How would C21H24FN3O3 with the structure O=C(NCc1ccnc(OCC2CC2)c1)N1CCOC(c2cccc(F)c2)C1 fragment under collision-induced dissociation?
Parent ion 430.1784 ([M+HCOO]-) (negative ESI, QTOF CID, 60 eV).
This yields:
```text
95.0291   32 C6H4F-
109.0445   16 C7H6F-
130.0655   10 C9H8N-
134.0409   14 C8H5FN-
137.0403   58 C8H6FO-
148.0567   12 C9H7FN-
148.0761   16 C9H10NO-
150.0717   100 C9H9FN-
```
